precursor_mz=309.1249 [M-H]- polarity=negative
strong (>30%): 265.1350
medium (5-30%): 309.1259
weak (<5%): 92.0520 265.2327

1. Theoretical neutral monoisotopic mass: 310.1317
2. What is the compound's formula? C18H18N2O3
3. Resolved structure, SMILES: CC1CN(C(=O)c2cc(C(=O)O)cnc2C)Cc2ccccc21
4. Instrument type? Bruker timsTOF Pro 2
5. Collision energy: 20 eV
6. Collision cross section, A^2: 181.6
